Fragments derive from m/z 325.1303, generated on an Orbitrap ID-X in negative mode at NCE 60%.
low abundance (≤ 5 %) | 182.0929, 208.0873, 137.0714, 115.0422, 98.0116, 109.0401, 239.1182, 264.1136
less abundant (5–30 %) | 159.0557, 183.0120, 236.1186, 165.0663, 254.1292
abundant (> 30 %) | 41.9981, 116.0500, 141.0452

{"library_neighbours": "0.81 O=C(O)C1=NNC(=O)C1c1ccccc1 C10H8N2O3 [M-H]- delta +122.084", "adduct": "[M-H]-", "formula": "C17H18N4O3", "fragments": "236.1186 C15H14N3-; 159.0557 C9H7N2O-; 141.0452 C9H5N2-; 116.0500 C8H6N-; 41.9981 CNO-", "diagnostic_ions": "41.9981 = cyanate", "smiles": "O=C1NC(=O)C2(CCCCC2NC(=O)c2cc3ccccc3[nH]2)N1"}
